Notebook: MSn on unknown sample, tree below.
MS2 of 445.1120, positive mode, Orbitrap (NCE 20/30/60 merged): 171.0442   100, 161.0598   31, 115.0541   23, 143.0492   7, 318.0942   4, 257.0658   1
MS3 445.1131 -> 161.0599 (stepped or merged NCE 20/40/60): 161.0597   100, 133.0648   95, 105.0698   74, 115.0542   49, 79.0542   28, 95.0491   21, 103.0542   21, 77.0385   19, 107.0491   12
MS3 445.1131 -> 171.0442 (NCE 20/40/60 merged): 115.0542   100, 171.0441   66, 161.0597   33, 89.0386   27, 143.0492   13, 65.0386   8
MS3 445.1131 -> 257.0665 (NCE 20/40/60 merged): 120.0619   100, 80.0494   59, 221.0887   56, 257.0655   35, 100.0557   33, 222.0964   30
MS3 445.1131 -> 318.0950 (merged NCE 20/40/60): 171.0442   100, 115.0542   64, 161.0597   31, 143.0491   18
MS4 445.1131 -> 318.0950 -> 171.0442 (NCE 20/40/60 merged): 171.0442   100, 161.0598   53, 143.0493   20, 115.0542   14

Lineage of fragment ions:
C23H20ClF2N2O3+ -(C12H13ClF2N2O)-> C11H7O2+
C23H20ClF2N2O3+ -(C11H8O3)-> C12H12ClF2N2+
C23H20ClF2N2O3+ -(C6H6ClN)-> C17H14F2NO3+ -(C6H7F2NO)-> C11H7O2+
- Adduct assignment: [M+H]+
- MolecularFormula: C23H19ClF2N2O3
- Predicted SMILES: O=C(Nc1ccc(Cl)cc1)C1CN(C(=O)c2cccc(-c3ccco3)c2)CC(F)(F)C1
